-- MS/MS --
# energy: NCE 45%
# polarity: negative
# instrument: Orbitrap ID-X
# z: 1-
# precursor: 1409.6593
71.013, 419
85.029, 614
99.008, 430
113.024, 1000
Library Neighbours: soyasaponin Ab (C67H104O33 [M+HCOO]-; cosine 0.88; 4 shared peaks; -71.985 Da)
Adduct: [M-H]-
Formula: C66H106O32
Fragments: 113.024 C5H5O3-; 99.008 C4H3O3-; 85.029 C4H5O2-; 71.013 C3H3O2-
Class: Prenol lipids / Terpene glycosides
Smiles: CC1OC(OC2C(C)OC(OC3C(OC(=O)C45CCC(C)(C)CC4C4=CCC6C7(C)CCC(OC8OC(C(=O)O)C(O)C(O)C8OC8OC(CO)C(O)C(OC9OC(C)C(O)C(O)C9O)C8O)C(C)(CO)C7CCC6(C)C4(C)CC5)OC(CO)C(O)C3O)C(O)C2O)C(O)C(O)C1O
